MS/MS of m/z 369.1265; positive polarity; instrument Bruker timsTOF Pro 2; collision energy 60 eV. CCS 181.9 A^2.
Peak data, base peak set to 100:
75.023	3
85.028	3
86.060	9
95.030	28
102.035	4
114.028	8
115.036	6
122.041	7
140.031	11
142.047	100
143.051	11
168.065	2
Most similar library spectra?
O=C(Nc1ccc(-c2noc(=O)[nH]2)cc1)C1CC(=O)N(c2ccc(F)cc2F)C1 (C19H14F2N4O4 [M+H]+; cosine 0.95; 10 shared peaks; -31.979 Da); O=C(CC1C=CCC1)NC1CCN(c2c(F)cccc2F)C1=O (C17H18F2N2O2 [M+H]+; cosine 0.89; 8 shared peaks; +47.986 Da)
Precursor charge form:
[M+H]+
What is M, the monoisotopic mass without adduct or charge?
368.1184
Formulas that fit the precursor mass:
C17H18F2N2O5 (+2.3 ppm), C20H23ClF2S (+4.1 ppm), C11H19F2N6O4P (+5.1 ppm), C18H17FN6S (-7.4 ppm), C13H20F3N4O3P (-8.9 ppm); 116 CHNOPSFCl formulas within 10 ppm
What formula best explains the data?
C17H18F2N2O5
Assign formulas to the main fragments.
142.047 C7H6F2N+; 140.031 C7H4F2N+; 122.041 C7H5FN+; 114.028 C6H4F2+; 86.060 C4H8NO+
Which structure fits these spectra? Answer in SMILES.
O=C(O)CC1CN(C(=O)C2CC(=O)N(c3ccc(F)cc3F)C2)CCO1
